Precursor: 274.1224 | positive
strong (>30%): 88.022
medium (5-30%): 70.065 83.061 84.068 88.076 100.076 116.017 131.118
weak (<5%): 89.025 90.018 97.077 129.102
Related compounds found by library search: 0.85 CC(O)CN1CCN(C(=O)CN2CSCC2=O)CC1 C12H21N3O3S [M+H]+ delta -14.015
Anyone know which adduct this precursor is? [M+H]+
Candidate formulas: C11H19N3O3S (+1.5 ppm), C16H16FNO2 (-5.1 ppm), C10H22Cl2FN3 (-8.6 ppm); 25 CHNOPSFCl formulas within 10 ppm
Molecular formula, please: C11H19N3O3S
Index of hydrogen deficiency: 4
Annotation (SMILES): O=C(CN1CSCC1=O)N1CCN(CCO)CC1
Can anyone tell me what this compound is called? 3-{2-[4-(2-hydroxyethyl)piperazin-1-yl]-2-oxoethyl}-1,3-thiazolidin-4-one
Which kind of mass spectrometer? Bruker timsTOF Pro 2
Which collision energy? 60 eV
CCS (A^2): 157.3
